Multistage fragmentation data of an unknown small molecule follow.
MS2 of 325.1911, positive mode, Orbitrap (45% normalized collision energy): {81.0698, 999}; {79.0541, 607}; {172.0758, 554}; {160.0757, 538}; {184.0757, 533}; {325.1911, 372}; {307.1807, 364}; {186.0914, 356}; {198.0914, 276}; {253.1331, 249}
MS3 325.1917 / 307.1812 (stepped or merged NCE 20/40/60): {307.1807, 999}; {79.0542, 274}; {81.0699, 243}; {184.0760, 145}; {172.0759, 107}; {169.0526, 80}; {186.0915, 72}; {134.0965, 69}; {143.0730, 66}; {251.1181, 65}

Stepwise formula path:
C20H25N2O2+, minus H2O gives C20H23N2O+
adduct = [M+H]+
formula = C20H24N2O2
np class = Alkaloids > Tryptophan alkaloids
smiles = C=CC1CN2CCC1CC2C(O)c1ccnc2ccc(OC)cc12
